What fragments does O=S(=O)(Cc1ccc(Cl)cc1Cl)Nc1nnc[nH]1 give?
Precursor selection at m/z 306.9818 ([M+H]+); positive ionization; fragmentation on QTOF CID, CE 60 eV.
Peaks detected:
89.039, 19 C7H5+
96.984, 2
97.052, 3
99.000, 14
123.000, 45 C7H4Cl+
124.008, 24 C7H5Cl+
132.961, 9
158.977, 100 C7H5Cl2+
CCS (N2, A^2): 159.6
